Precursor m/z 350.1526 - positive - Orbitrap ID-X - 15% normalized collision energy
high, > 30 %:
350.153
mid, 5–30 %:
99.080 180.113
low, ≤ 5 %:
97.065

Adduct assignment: [M+H]+
Possible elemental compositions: C12H24ClN7OS (+0.5 ppm), C17H23N3O3S (-2.0 ppm), C18H24NO4P (+2.9 ppm); 32 CHNOPSFCl formulas within 5 ppm
What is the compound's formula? C17H23N3O3S
SMILES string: C(C1CCOCC1)n1cc(NS(=O)(=O)c2cc(C)ccc2C)cn1
